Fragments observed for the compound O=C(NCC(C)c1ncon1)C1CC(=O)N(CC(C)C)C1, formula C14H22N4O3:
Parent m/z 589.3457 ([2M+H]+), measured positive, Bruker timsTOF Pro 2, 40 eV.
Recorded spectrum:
86.0974 27
182.0928 3
210.0879 22
252.1713 17
295.1770 100
CCS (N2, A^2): 241.1
